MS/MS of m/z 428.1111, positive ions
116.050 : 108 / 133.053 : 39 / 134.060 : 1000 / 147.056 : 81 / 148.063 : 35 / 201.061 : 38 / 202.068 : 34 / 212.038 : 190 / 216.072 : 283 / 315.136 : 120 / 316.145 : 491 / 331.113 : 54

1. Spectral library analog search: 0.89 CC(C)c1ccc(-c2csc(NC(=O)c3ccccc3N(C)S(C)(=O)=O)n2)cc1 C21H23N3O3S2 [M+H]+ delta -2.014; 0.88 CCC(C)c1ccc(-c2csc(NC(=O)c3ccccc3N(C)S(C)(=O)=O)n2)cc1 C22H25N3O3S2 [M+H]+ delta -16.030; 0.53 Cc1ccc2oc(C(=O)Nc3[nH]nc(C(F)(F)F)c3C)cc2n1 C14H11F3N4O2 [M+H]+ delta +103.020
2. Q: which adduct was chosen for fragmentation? [M+H]+
3. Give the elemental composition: C21H21N3O3S2
4. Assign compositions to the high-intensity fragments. 212.038 C9H10NO3S+; 134.060 C8H8NO+; 116.050 C8H6N+
5. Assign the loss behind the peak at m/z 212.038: C12H12N2S
6. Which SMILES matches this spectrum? CN(c1ccccc1C(=O)Nc1nc(-c2ccc3c(c2)CCC3)cs1)S(C)(=O)=O
7. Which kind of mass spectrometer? Bruker timsTOF Pro 2
8. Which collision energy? 40 eV
9. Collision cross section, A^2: 202.1
